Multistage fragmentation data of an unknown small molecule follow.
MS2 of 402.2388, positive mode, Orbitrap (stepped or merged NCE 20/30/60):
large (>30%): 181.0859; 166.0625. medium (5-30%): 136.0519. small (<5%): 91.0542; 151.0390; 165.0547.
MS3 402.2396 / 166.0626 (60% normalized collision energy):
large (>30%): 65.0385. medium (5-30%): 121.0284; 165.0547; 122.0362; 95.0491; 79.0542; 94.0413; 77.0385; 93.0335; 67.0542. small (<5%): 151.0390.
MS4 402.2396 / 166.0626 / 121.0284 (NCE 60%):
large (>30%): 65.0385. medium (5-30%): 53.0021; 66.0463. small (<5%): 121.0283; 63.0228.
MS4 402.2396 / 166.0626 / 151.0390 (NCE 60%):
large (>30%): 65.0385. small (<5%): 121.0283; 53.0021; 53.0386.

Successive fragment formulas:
C22H32N3O4+, minus C13H22N3O gives C9H10O3+, minus C2H5O gives C7H5O2+
C22H32N3O4+, minus C13H22N3O gives C9H10O3+, minus CH3 gives C8H7O3+
Adduct	[M+H]+
Formula	C22H31N3O4
Smiles	COc1ccc(CN2CCN(C(=O)Cn3c(C)ccc3C)CC2)c(OC)c1OC
